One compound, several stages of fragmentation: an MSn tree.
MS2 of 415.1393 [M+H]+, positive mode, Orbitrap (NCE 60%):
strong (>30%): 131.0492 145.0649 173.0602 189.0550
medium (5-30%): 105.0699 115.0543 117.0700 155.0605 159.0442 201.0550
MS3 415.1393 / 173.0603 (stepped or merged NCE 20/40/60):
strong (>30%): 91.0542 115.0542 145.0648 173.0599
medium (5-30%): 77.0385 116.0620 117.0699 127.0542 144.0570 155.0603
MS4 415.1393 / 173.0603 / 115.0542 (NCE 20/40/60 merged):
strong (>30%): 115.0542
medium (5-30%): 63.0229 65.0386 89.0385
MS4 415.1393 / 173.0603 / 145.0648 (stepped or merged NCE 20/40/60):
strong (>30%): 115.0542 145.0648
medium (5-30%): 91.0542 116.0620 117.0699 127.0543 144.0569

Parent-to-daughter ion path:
C22H23O8+, minus C11H14O6 gives C11H9O2+, minus C2H2O2 gives C9H7+
C22H23O8+, minus C11H14O6 gives C11H9O2+, minus CO gives C10H9O+
Question: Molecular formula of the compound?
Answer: C22H22O8
Question: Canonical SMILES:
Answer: O(C)c1cc(C2c3cc4c(c(O)c3CC3COC(=O)C32)OCO4)cc(OC)c1OC
Question: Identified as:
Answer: beta-Peltatin
Question: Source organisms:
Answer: Podophyllum peltatum, Sinopodophyllum hexandrum, Linum flavum and others
